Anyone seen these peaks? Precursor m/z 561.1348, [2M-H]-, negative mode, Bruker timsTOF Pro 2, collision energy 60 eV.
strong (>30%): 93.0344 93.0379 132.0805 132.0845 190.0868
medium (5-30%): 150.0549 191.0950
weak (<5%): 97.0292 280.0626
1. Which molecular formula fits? C13H15NO4S
2. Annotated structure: O=C(COc1ccccc1)NC1(C(=O)O)CCSC1
